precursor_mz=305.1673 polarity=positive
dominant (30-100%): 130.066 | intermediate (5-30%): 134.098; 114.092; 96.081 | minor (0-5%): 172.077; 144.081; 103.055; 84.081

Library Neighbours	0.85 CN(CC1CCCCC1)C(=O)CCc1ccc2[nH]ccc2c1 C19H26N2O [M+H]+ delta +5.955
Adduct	[M+H]+
Candidate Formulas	C7H22F2N8OS (-1.7 ppm), C17H24N2OS (-3.0 ppm), C11H23F3N2O4 (-3.2 ppm), C17H21FN2O2 (+4.3 ppm), C12H21F5N2O (+8.6 ppm); 26 CHNOPSFCl formulas within 10 ppm
Formula	C17H21FN2O2
Precursor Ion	C17H22FN2O2+
Smiles	O=C(CCc1ccc2[nH]ccc2c1)N1CCCC(F)(CO)C1
Name	1-[3-fluoro-3-(hydroxymethyl)piperidin-1-yl]-3-(1H-indol-5-yl)propan-1-one
Instrument	Bruker timsTOF Pro 2
Collision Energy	40 eV
